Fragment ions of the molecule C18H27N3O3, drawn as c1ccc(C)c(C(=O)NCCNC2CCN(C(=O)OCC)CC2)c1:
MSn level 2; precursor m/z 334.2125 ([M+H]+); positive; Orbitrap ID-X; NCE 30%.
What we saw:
162.0915:100 [C10H12NO+]
119.0490:16 [C8H7O+]
128.0705:5 [C6H10NO2+]
156.1020:4 [C8H14NO2+]
84.0806:4 [C5H10N+]
334.2145:3
